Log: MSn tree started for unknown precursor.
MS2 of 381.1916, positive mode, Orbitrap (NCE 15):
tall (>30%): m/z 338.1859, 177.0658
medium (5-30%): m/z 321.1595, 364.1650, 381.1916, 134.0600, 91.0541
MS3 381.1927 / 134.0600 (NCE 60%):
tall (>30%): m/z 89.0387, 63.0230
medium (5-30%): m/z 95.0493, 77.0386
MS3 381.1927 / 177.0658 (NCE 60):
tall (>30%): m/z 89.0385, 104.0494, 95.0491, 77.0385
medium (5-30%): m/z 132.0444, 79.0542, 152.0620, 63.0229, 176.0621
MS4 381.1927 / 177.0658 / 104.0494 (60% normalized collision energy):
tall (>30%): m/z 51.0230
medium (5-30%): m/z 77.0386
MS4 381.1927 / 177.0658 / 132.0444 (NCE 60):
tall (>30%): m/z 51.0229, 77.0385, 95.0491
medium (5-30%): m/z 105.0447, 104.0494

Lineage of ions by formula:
C21H25N4O3+, minus C13H17N3O2 gives C8H8NO+
C21H25N4O3+, minus C12H16N2O gives C9H9N2O2+, minus C2H3NO2 gives C7H6N+
C21H25N4O3+, minus C12H16N2O gives C9H9N2O2+, minus CH3NO gives C8H6NO+
Precursor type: [M+H]+. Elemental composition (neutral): C21H24N4O3. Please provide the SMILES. NC(=O)NCc1ccc(C(=O)NCC2CC(=O)N(Cc3ccccc3)C2)cc1.
